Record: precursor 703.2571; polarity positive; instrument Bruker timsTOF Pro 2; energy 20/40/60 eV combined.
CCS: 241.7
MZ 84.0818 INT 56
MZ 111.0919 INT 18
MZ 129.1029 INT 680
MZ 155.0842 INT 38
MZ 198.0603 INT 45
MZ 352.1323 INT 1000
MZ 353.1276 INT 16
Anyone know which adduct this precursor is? [2M+H]+. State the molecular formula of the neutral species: C16H21N3O4S. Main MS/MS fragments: 352.1323 C16H22N3O4S+; 129.1029 C6H13N2O+; 84.0818 C5H10N+. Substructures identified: lactam; sulfone; urea; benzene ring. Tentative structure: CN1CCCC(NC(=O)NCC2CS(=O)(=O)c3ccccc32)C1=O. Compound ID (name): 3-[(1,1-dioxo-2,3-dihydro-1lambda6-benzothiophen-3-yl)methyl]-1-(1-methyl-2-oxopiperidin-3-yl)urea.
